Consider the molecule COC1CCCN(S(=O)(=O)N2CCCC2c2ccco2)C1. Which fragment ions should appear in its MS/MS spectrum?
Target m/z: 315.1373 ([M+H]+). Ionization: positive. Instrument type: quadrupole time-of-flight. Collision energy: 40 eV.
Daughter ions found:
77.038   420 (C6H5+), 82.065   312 (C5H8N+), 84.081   278 (C5H10N+), 91.054   433 (C7H7+), 93.070   450 (C7H9+), 103.055   670 (C8H7+), 121.065   380 (C8H9O+), 178.054   999 (C6H12NO3S+)
Collision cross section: 160.1
